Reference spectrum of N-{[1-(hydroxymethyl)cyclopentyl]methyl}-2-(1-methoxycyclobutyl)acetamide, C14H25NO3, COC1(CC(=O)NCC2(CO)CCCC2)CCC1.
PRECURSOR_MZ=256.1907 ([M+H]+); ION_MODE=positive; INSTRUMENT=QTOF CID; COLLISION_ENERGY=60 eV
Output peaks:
65.039 [20] "C5H5+"
67.055 [92] "C5H7+"
69.071 [4] "C5H9+"
77.039 [56] "C6H5+"
79.055 [30] "C6H7+"
80.051 [3] "C5H6N+"
80.063 [5] "C6H8+"
81.070 [17] "C6H9+"
82.065 [2] "C5H8N+"
84.045 [14] "C4H6NO+"
85.064 [5] "C5H9O+"
91.055 [39] "C7H7+"
93.071 [36] "C7H9+"
94.066 [6] "C6H8N+"
95.050 [4] "C6H7O+"
95.087 [100] "C7H11+"
110.098 [3] "C7H12N+"
Ion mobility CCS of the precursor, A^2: 161.9
